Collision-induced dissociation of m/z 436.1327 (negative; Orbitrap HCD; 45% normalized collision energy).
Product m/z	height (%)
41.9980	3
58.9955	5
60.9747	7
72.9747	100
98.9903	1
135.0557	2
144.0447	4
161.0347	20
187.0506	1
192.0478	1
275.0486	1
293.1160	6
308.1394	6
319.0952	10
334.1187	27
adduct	[M-H]-
neutral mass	437.1409
candidate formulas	C23H23N3O4S (-2.2 ppm), C16H28N3O7PS (+3.2 ppm), C13H18F3N9O5 (+3.8 ppm), C22H21FN5O2P (-3.9 ppm), C20H24ClF4NO3 (+4.3 ppm); 110 CHNOPSFCl formulas within 5 ppm
formula	C23H23N3O4S
diagnostic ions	41.9980 = cyanate
class	Benzene and substituted derivatives
smiles	COc1ccc2[nH]cc(CCNC(=O)c3ccc(NC(=O)C4=CSCCO4)cc3)c2c1
name	N-(4-{[2-(5-METHOXY-1H-INDOL-3-YL)ETHYL]CARBAMOYL}PHENYL)-5,6-DIHYDRO-1,4-OXATHIINE-2-CARBOXAMIDE
